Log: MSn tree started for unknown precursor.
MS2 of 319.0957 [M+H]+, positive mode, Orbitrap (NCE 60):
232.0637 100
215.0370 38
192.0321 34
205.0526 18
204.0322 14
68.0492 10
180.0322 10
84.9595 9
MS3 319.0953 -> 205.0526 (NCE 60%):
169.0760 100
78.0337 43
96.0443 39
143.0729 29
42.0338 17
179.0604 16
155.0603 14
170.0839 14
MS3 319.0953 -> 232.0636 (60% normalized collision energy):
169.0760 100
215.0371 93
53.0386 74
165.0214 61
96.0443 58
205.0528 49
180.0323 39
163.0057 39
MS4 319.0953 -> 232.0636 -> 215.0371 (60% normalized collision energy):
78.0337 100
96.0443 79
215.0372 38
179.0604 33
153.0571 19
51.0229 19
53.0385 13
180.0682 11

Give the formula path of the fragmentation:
C15H16ClN4O2+ -(C4H6N2O2)-> C11H10ClN2+
C15H16ClN4O2+ -(C3H5NO2)-> C12H11ClN3+ -(H3N)-> C12H8ClN2+
- Which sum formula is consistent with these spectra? C15H15ClN4O2
- Resolved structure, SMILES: c1c(Cl)ccc2ncnc(N3CCC(N4CCOC4=O)C3)c12
